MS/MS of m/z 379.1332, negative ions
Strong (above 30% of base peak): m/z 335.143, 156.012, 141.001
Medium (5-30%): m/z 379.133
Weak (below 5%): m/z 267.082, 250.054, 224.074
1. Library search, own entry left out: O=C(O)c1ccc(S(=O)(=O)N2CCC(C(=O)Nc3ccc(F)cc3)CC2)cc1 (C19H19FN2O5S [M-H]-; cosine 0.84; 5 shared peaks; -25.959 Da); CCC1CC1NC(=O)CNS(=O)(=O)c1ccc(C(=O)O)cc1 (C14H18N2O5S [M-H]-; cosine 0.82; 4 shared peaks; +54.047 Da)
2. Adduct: [M-H]-
3. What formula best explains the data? C18H24N2O5S
4. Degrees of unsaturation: 8
5. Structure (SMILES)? C=CCC(C)NC(=O)C1CCN(S(=O)(=O)c2ccc(C(=O)O)cc2)CC1
6. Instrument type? Orbitrap ID-X
7. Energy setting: 30% (normalized)
